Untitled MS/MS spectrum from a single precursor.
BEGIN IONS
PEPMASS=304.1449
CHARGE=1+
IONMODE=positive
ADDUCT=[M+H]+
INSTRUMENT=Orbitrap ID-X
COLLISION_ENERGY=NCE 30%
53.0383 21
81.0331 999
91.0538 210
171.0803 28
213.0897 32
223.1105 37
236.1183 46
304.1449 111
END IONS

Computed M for [M+H]+: 304.1449 - 1.0073 = 303.1376
Only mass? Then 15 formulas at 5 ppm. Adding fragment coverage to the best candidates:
C19H17N3O +1.5 ppm, 100%
C16H18FN3O2 -2.2 ppm, 97%
C9H15F2N9O +2.8 ppm, 100%
C11H21N5O3S +3.7 ppm, 100%
C17H22NO2P -3.9 ppm, 92%
Coverage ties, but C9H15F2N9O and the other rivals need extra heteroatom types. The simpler C19H17N3O is right (+1.5 ppm; RDBE 13).
Working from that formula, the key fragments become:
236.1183 C15H14N3+, loss of C4H4O
213.0897 C12H11N3O+, loss of C7H7
91.0538 C7H7+, loss of C12H11N3O; benzyl/tropylium
81.0331 C5H5O+, loss of C14H13N3
The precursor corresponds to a C19H17N3O species with structure c1ccc(Cn2c(NCc3ccco3)nc3ccccc32)cc1.
Classification: Benzimidazoles
